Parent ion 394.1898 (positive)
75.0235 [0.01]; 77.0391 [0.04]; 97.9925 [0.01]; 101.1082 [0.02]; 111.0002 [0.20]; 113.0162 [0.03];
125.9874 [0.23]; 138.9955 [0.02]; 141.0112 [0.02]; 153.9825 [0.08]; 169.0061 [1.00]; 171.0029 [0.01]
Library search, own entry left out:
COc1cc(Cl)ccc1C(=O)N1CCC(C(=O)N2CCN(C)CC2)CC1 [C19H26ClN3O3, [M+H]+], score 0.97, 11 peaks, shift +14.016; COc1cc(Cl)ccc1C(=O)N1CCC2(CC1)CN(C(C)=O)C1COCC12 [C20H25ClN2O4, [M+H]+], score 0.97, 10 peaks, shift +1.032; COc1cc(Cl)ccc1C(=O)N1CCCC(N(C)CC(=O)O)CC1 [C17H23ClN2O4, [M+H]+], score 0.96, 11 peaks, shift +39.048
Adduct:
[M+H]+
Which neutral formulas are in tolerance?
C11H21F6N9 (+0.3 ppm), C15H31ClF3N3OS (-0.8 ppm), C20H28ClN3O3 (+1.5 ppm), C10H28FN7O6S (+4.9 ppm); 82 CHNOPSFCl formulas within 10 ppm
Deduce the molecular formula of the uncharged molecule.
C20H28ClN3O3
Class-specific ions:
77.0391 = phenyl
Present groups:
amide; methoxy; tertiary amine; benzene ring; piperidine; piperazine; aryl chloride
Report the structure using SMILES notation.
COc1cc(Cl)ccc1C(=O)N1CCC(CC(=O)N2CCN(C)CC2)CC1
Instrument:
Bruker timsTOF Pro 2
Collision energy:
60 eV
CCS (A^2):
189.8
